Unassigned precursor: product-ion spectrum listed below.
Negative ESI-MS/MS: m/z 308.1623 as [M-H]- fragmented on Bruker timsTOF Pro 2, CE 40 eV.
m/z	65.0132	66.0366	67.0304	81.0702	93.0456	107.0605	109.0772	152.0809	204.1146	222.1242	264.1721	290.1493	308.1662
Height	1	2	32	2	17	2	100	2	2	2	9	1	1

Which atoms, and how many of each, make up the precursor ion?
C15H22N3O4-
Any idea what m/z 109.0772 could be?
C6H9N2-
State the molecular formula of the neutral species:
C15H23N3O4
double_bond_equivalents:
6
Output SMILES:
O=C(NCC1(CC(=O)O)CCOCC1)c1ccn(C(C)C)n1
